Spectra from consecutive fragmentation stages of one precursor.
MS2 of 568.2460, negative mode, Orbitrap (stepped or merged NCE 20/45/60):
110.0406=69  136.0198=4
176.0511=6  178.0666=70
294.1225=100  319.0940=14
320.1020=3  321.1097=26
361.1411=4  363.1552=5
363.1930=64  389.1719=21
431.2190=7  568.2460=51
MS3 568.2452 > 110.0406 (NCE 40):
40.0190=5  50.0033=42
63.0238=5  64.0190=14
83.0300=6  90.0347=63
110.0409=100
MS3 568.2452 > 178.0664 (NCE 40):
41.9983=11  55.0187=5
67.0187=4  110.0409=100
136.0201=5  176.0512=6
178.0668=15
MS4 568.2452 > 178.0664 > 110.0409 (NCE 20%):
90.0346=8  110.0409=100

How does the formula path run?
C31H31FN7O3- -(C25H26N6O3)-> C6H5FN-
1. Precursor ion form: [M-H]-
2. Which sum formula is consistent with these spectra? C31H32FN7O3
3. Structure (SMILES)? CN(C)C(=O)c1cc2cnc(Nc3ccc(NC(=O)C4(C(=O)Nc5ccc(F)cc5)CC4)cc3)nc2n1C1CCCC1
4. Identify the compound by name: CDK9-IN-8
